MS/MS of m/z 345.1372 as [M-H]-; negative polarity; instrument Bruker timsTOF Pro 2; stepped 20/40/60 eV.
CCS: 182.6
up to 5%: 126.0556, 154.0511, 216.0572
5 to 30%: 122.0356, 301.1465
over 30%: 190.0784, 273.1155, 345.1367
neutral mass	346.1441
formula	C17H19FN4O3
precursor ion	C17H18FN4O3-
fragments	301.1465 C16H18FN4O-; 273.1155 C14H14FN4O-; 190.0784 C10H9FN3-; 126.0556 C6H8NO2-; 122.0356 C5H4N3O-
neutral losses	CO2 (carbon dioxide) to 301.1465
smiles	Cc1cc(NC(=O)CN2CCCC2C(=O)O)n(-c2ccc(F)cc2)n1
